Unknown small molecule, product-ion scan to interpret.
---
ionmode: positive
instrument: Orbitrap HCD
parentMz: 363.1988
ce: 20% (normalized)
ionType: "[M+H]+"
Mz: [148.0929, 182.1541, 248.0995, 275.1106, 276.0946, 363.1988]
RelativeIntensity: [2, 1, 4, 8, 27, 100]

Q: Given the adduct [M+H]+, what is the neutral mass? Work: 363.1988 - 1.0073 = 362.1915 Da.
Accurate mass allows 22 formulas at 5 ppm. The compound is C19H24F2N4O (-0.8 ppm, 9 rings plus double bonds).
Main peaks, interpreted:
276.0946 C14H12F2N3O+, loss of C5H13N
275.1106 C14H13F2N4+, loss of C5H12O
248.0995 C13H12F2N3+, loss of C6H13NO
Explained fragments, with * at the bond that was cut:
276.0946 *C(=O)C1CCCN(c2cnc3cc(F)c(F)cc3n2)C1
248.0995 *C1CCCN(c2cnc3cc(F)c(F)cc3n2)C1
Formula C19H24F2N4O - structure CCCC(C)NC(=O)C1CCCN(c2cnc3cc(F)c(F)cc3n2)C1.
